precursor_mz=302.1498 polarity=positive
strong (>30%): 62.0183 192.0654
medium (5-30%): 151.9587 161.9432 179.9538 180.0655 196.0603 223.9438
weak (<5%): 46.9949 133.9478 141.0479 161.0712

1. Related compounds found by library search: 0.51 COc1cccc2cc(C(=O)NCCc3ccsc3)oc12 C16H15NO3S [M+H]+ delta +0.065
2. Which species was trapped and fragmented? [M+H]+
3. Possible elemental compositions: C14H21F2N3S (+0.3 ppm), C16H19N3O3 (-0.4 ppm), C13H23ClF3NO (+1.6 ppm); 15 CHNOPSFCl formulas within 5 ppm
4. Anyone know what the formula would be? C16H19N3O3
5. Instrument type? Orbitrap ID-X
6. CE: NCE 30
